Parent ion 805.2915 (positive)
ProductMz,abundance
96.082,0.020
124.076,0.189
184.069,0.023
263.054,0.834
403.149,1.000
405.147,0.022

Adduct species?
[2M+H]+
Give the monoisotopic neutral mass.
402.1413
Formula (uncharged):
C21H23FN2O3S
Assigned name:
[(5-ethyl-3-methyl-1,2-oxazol-4-yl)methyl][(4-fluorophenyl)(3-methanesulfonylphenyl)methyl]amine
Structure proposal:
c1(F)ccc(C(NCc2c(C)noc2CC)c2cccc(S(C)(=O)=O)c2)cc1
Which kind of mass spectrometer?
Bruker timsTOF Pro 2
Energy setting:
20/40/60 eV combined
Collision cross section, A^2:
271.8
